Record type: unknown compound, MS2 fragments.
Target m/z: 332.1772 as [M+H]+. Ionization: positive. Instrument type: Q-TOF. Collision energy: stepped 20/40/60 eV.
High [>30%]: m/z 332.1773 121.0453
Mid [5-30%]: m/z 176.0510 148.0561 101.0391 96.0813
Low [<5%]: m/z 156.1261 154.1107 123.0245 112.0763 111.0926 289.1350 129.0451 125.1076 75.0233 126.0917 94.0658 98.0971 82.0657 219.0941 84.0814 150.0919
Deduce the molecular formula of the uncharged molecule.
C18H22FN3O2
Substructure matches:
tertiary amine; benzene ring; piperidine; morpholine; aryl fluoride
Proposed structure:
CN1CCC2OCCN(Cc3coc(-c4ccc(F)cc4)n3)C2C1
